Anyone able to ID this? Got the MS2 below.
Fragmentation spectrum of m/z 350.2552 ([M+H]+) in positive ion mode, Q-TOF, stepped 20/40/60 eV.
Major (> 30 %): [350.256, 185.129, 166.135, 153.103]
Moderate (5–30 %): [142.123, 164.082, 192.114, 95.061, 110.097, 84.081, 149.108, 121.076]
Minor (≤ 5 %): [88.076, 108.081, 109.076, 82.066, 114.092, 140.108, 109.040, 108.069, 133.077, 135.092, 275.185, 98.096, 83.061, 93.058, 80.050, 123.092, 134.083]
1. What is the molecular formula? C18H31N5O2
2. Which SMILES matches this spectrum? COCCN1CCC(NC(=O)N2CCC(c3cncn3C)CC2)CC1
